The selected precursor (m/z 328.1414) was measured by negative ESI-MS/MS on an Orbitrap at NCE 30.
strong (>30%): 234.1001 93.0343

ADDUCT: [M-H]-
NEUTRAL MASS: 329.1488
CANDIDATE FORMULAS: C16H19N5O3 (-0.3 ppm), C16H27NO2S2 (+1.1 ppm), C8H21ClFN9O2 (-1.2 ppm), C10H20N9O2P (+2.8 ppm), C13H20FN5O4 (-3.8 ppm); 20 CHNOPSFCl formulas within 5 ppm
FORMULA: C16H19N5O3
PRECURSOR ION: C16H18N5O3-
SMILES: Cc1cc(C(=O)N2CCCc3cnc(N4CCOCC4)nc32)no1
